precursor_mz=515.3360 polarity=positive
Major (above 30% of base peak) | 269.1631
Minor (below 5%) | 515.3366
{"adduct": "[2M+Na]+", "formula": "C15H22N2O", "precursor_ion": "C30H44N4NaO2+", "instrument": "Bruker timsTOF Pro 2", "collision_energy": "20 eV", "ccs": "243.3"}
